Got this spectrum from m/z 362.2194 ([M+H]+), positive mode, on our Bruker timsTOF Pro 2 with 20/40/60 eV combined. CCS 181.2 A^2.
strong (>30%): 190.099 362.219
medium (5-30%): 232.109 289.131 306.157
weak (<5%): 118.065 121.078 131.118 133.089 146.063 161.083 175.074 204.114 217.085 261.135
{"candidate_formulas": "C10H29ClFN9O2 (+1.2 ppm), C18H27N5O3 (+2.0 ppm), C12H29F2N5O5 (-4.3 ppm), C18H30ClF2N3 (+6.9 ppm), C23H27N3O (-9.1 ppm); 25 CHNOPSFCl formulas within 10 ppm", "formula": "C18H27N5O3", "neutral_losses": "C4H8 (butene) to 306.157", "name": "N-[(tert-butylcarbamoyl)methyl]-3-{1,4,6-trimethyl-3-oxo-1H,2H,3H-pyrazolo[3,4-b]pyridin-5-yl}propanamide", "smiles": "O=C(CNC(=O)CCc1c(C)nc2c(c1C)c(=O)[nH]n2C)NC(C)(C)C"}
